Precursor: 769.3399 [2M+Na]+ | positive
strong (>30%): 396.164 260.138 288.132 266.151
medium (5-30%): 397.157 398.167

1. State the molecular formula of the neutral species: C18H23N5O4
2. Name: 1-(1-{3-[3-(furan-2-yl)-1,2,4-oxadiazol-5-yl]propanoyl}piperidin-3-yl)piperazin-2-one
3. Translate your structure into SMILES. N1CCN(C2CCCN(C(=O)CCc3nc(-c4ccco4)no3)C2)C(=O)C1
4. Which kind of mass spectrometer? Bruker timsTOF Pro 2
5. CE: 60 eV
6. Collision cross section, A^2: 257.8
